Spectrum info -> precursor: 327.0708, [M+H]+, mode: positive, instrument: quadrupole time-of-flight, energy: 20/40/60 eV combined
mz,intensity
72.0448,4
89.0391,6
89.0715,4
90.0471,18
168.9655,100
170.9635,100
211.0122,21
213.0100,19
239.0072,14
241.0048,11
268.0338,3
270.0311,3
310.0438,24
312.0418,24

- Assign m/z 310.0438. C14H17BrNO2+
- Elemental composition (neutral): C14H19BrN2O2
- How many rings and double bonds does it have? 6
- Candidate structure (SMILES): CCC(Cc1ccccc1Br)C(=O)NCCC(N)=O
